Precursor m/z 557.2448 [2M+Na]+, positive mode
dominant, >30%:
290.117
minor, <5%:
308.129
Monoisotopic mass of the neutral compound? 267.1271. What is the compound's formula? C14H18FNO3. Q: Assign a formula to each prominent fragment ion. 290.117 C14H18FNNaO3+. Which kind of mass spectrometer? Bruker timsTOF Pro 2. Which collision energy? 40 eV. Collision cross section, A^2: 226.6.
